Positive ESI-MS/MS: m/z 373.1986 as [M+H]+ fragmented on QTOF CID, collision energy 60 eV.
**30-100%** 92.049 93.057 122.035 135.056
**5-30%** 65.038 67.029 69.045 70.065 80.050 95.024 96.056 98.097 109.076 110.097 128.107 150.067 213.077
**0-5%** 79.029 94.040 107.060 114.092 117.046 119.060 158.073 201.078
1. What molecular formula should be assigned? C18H24N6O3
2. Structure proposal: n1cc(NC(=O)NCc2cccnc2)cn1CC(=O)N1CC(C)OC(C)C1
